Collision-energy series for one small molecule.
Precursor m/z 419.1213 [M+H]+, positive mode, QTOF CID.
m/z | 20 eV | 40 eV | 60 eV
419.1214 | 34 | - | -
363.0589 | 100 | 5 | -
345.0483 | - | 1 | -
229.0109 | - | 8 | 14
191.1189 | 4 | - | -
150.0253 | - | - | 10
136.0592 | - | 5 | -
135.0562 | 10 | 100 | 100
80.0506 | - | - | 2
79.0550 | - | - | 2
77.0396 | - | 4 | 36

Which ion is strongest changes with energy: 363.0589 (C15H15N4O3S2+) at the low end, 135.0562 (C7H7N2O+) at the high end.
Q: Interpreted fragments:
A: 363.0589 C15H15N4O3S2+; 150.0253 C7H6N2S+; 135.0562 C7H7N2O+; 77.0396 C6H5+
Q: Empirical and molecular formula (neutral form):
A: C19H22N4O3S2
Q: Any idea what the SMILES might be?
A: CC(C)(C)n1nc(C(=O)Nc2nc3ccc(S(C)(=O)=O)cc3s2)cc1C1CC1
